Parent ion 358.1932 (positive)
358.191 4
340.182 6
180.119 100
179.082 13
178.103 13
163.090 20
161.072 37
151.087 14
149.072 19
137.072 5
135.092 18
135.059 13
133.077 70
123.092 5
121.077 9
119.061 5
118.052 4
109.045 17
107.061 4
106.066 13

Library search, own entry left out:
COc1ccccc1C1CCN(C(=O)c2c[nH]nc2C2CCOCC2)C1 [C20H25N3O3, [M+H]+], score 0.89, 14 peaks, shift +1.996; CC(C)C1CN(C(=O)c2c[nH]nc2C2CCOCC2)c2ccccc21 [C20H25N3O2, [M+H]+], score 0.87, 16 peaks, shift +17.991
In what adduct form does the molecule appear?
[M+H]+
What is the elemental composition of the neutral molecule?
C20H24FN3O2
Which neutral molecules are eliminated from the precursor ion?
H2O (water) to 340.182
Which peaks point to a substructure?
109.045 = fluorobenzyl
Detected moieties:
amide; benzene ring; pyrrolidine; pyrazole; aryl fluoride
Structure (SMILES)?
O=C(c1c[nH]nc1C1CCOCC1)N1CCC(Cc2ccc(F)cc2)C1
Compound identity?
4-{3-[(4-fluorophenyl)methyl]pyrrolidine-1-carbonyl}-3-(oxan-4-yl)-1H-pyrazole
MS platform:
Bruker timsTOF Pro 2
Collision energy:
40 eV
Collision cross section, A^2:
184.1
